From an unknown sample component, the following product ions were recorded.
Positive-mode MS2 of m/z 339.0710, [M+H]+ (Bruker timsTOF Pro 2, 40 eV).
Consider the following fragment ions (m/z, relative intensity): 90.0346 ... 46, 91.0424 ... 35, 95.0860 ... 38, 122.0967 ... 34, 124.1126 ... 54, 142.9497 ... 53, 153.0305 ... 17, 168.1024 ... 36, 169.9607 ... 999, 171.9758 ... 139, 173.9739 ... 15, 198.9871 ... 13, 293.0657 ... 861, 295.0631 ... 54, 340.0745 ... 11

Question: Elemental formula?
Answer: C15H19BrN2O2
Question: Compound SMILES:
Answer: O=C(O)C1C2CCCCC2CN1Cc1cncc(Br)c1
Question: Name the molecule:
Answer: rac-(1R,3aS,7aR)-2-[(5-bromopyridin-3-yl)methyl]-octahydro-1H-isoindole-1-carboxylic acid
